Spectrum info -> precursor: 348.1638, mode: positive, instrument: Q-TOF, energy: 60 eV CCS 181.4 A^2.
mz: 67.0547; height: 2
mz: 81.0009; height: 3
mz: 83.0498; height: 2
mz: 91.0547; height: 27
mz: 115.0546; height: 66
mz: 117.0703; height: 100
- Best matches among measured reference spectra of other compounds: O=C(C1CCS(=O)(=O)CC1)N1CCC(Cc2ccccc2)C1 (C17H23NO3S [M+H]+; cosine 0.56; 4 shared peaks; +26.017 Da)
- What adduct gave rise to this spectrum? [M+H]+
- Mass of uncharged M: 347.1555
- Which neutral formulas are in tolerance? C10H26ClN5O6 (-1.8 ppm), C19H25NO3S (+2.9 ppm), C13H27F2NO5S (-3.7 ppm), C12H19F6N5 (+5.9 ppm), C14H25F4NO2S (+6.7 ppm); 49 CHNOPSFCl formulas within 10 ppm
- Elemental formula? C19H25NO3S
- Peak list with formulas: 117.0703 C9H9+; 115.0546 C9H7+; 91.0547 C7H7+
- Any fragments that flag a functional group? 91.0547 = benzyl/tropylium
- Top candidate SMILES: CS(=O)(=O)CC1(CC(=O)N(C2CC2)C2Cc3ccccc3C2)CC1
